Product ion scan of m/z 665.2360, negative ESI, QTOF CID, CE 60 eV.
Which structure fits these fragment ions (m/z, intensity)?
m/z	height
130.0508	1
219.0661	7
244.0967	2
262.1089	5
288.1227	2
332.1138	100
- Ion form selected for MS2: [2M-H]-
- Monoisotopic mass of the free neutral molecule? 333.1212
- Which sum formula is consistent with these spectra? C17H19NO6
- Top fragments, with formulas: 332.1138 C17H18NO6-; 262.1089 C14H16NO4-; 219.0661 C12H11O4-
- Elucidated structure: C(=O)(O)C1CN(C(=O)C2CC2c2ccc3c(c2)OCCO3)CCO1
- Common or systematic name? 4-[2-(2,3-dihydro-1,4-benzodioxin-6-yl)cyclopropanecarbonyl]morpholine-2-carboxylic acid
